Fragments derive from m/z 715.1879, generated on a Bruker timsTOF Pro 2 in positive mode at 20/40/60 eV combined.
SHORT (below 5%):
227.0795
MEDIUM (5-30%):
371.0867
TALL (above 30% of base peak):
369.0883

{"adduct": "[2M+Na]+", "formula": "C17H18N2O4S", "precursor_ion": "C34H36N4NaO8S2+", "groups": "amide; phenol; sulfonamide; benzene ring; pyrrolidine", "smiles": "O=C(Nc1ccccc1O)C1CCCN1S(=O)(=O)c1ccccc1"}
